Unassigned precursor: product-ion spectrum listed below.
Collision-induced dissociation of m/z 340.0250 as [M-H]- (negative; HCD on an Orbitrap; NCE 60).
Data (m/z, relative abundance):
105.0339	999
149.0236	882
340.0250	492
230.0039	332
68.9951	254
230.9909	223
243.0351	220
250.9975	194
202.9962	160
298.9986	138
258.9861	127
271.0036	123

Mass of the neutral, [M-H]- basis: 340.0250 + 1.0073 = 341.0323 Da
At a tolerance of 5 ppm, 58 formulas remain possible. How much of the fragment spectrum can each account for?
C9H11F3N5O2PS -0.1 ppm, 96%
C10H11ClF3N5OS -0.6 ppm, 87%
C11H9FN5O5P -0.8 ppm, 80%
C12H11N3O7S +1.5 ppm, 80%
C15H10F3NO3S -3.1 ppm, 100%
Of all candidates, C15H10F3NO3S explains the product ions best (-3.1 ppm, RDBE 10).
What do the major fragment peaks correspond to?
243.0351 C13H9NO2S-, loss of C2F3O
68.9951 CF3-, loss of C14H9NO3S
Structural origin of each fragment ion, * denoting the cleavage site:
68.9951 *C(F)(F)F
With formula C15H10F3NO3S, the structure that explains the spectrum is Cc1nc(-c2c(C(F)(F)F)oc3cc(O)cc(C)c3c2=O)cs1.
